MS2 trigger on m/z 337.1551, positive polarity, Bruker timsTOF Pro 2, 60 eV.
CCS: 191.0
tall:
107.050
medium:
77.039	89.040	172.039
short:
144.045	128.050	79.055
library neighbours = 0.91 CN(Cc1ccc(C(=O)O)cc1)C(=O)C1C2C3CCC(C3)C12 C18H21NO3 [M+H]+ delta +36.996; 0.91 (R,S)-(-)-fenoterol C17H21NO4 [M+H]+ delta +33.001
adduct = [M+H]+
candidate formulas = C13H20N8OS (-0.8 ppm), C20H20N2O3 (+1.3 ppm), C15H26F2N2S2 (-8.1 ppm), C12H21FN4O6 (+9.8 ppm); 53 CHNOPSFCl formulas within 10 ppm
formula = C20H20N2O3
diagnostic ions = 107.050 = hydroxybenzyl, 77.039 = phenyl
smiles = CCCOc1ccc(CNC(=O)c2c[nH]c(=O)c3ccccc23)cc1
name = 1-oxo-N-[(4-propoxyphenyl)methyl]-1,2-dihydroisoquinoline-4-carboxamide
